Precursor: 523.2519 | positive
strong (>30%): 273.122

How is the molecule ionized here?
[2M+Na]+
If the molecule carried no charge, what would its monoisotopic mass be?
250.1317
Suggest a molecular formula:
C13H18N2O3
Annotated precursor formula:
C26H36N4NaO6+
Formula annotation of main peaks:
273.122 C13H18N2NaO3+
Instrument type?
Bruker timsTOF Pro 2
Collision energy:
40 eV
CCS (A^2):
239.6
